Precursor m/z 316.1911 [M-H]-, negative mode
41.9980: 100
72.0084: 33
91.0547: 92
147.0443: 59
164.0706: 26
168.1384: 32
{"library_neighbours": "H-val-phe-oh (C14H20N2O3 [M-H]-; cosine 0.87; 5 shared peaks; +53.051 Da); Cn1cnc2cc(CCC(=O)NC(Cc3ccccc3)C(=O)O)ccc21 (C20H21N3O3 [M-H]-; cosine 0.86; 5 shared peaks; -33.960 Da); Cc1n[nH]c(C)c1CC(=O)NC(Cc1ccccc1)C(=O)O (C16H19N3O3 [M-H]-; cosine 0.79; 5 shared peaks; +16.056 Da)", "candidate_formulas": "C13H28N5O2P (+1.0 ppm), C17H29F2NS (-1.6 ppm), C14H27F4NO2 (+1.8 ppm), C19H27NO3 (-2.3 ppm); 8 CHNOPSFCl formulas within 5 ppm", "formula": "C19H27NO3", "fragments": "147.0443 C9H7O2-, 91.0547 C7H7-, 41.9980 CNO-", "diagnostic_ions": "41.9980 = cyanate", "class": "Carboxylic acids and derivatives / Amino acids, peptides, and analogues", "groups": "carboxylic acid, amide, benzene ring", "smiles": "CC(C)C1CCC(C(=O)NC(Cc2ccccc2)C(=O)O)CC1", "name": "nateglinide", "instrument": "Orbitrap ID-X", "collision_energy": "60% (normalized)"}
